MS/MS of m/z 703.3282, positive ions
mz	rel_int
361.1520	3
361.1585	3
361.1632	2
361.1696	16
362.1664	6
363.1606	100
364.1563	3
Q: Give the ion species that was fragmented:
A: [2M+Na]+
Q: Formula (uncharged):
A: C19H21FN4O
Q: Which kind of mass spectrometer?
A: Bruker timsTOF Pro 2
Q: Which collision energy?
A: 20 eV
Q: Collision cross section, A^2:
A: 264.4
